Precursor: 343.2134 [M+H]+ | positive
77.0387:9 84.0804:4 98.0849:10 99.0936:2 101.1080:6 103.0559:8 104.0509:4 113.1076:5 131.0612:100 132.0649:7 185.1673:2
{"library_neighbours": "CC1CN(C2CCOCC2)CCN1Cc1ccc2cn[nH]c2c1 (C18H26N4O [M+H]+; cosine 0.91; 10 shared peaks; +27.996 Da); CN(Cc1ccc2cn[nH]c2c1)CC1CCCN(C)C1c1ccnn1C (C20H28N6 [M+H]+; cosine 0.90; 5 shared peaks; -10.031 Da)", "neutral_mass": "342.2056", "formula": "C19H26N4O2", "fragments": "131.0612 C8H7N2+, 113.1076 C6H13N2+, 101.1080 C5H13N2+, 98.0849 C5H10N2+, 84.0804 C5H10N+, 77.0387 C6H5+", "groups": "amide, tertiary amine, benzene ring, piperazine, pyrazole", "smiles": "O1CCC(N2CCN(C(=O)Cc3ccc4cn[nH]c4c3)C(C)C2)CC1", "instrument": "Bruker timsTOF Pro 2", "collision_energy": "60 eV", "ccs": "175.3"}
